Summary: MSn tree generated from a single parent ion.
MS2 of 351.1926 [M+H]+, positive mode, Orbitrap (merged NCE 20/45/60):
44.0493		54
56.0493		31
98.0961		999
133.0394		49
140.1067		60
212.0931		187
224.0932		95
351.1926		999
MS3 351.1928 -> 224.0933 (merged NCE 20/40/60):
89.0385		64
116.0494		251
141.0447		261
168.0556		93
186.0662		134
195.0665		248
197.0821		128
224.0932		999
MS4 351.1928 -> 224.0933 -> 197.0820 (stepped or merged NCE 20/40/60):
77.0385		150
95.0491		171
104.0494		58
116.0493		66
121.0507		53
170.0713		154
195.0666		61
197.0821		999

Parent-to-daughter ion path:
C19H23N6O+ -(C7H13NO)-> C12H10N5+ -(CHN)-> C11H9N4+
{"formula": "C19H22N6O", "smiles": "CC(=O)N1CCC(CNc2ncnc3c2ncn3-c2ccccc2)CC1"}
